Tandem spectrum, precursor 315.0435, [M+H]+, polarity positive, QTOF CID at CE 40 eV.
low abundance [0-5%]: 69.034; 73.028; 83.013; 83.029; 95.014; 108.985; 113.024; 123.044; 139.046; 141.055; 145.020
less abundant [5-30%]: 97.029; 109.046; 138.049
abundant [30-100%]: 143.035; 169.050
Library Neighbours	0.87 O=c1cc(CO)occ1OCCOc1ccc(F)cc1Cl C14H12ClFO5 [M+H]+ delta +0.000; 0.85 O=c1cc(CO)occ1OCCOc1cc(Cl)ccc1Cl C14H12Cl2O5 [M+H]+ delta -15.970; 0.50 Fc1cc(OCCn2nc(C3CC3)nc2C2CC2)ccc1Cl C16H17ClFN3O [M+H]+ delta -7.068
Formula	C14H12ClFO5
Fragments	138.049 C8H7FO+, 109.046 C7H6F+, 97.029 C5H5O2+
Groups	alcohol; benzene ring; aryl fluoride; aryl chloride
Smiles	O=c1cc(CO)occ1OCCOc1ccc(Cl)c(F)c1
Name	5-[2-(4-chloro-3-fluorophenoxy)ethoxy]-2-(hydroxymethyl)-4H-pyran-4-one
